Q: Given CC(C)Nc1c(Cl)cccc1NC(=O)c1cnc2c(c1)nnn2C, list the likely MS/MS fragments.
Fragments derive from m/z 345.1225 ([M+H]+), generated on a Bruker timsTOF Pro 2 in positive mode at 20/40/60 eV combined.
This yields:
64.0186 6
78.0341 19
93.0214 5
105.0451 30 C6H5N2+
106.0292 15
118.0168 2
133.0406 89
161.0464 100 C7H5N4O+
285.0653 3 C13H10ClN6+
303.0761 32 C13H12ClN6O+
345.1227 18 C16H18ClN6O+
